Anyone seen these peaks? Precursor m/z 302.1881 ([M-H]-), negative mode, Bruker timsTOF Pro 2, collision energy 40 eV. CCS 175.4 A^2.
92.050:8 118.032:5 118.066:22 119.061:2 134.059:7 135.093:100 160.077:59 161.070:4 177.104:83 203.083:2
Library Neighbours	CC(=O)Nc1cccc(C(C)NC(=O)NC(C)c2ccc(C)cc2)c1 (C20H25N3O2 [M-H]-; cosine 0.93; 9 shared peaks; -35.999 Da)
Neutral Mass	303.1947
Candidate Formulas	C14H26FN3O3 (-1.5 ppm), C17H25N3O2 (+2.3 ppm), C14H29N3O2S (-8.8 ppm); 10 CHNOPSFCl formulas within 10 ppm
Formula	C17H25N3O2
Precursor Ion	C17H24N3O2-
Groups	amide, urea, benzene ring
Smiles	CC(=O)Nc1cccc(C(C)NC(=O)NC2CCCCC2)c1
